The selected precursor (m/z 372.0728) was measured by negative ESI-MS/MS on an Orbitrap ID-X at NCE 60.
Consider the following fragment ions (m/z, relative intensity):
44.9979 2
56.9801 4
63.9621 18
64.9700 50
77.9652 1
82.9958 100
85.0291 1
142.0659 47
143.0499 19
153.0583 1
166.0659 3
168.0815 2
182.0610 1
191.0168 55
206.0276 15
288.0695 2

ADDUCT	[M-H]-
CANDIDATE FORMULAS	C15H15F3N3O3P (-0.6 ppm), C19H19NO3S2 (-1.5 ppm), C11H21ClFN5O2S2 (-2.3 ppm); 68 CHNOPSFCl formulas within 5 ppm
FORMULA	C19H19NO3S2
FRAGMENTS	206.0276 C10H8NO2S-; 191.0168 C10H7O2S-; 82.9958 C4H3S-; 64.9700 HO2S-; 63.9621 O2S-
SMILES	O=S(=O)(NCC(O)(c1cccs1)C1CC1)c1cccc2ccccc12
